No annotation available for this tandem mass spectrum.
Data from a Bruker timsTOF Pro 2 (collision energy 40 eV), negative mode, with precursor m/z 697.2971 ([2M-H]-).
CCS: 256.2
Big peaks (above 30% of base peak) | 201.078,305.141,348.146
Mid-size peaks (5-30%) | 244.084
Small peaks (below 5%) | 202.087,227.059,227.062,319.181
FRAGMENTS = 348.146 C19H18N5O2-, 305.141 C18H17N4O-, 244.084 C11H10N5O2-, 201.078 C10H9N4O-
FORMULA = C19H19N5O2
GROUPS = amide, urea, benzene ring, pyrazole
SMILES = c1ccc(CCn2nccc2NC(=O)c2cccc(NC(N)=O)c2)cc1
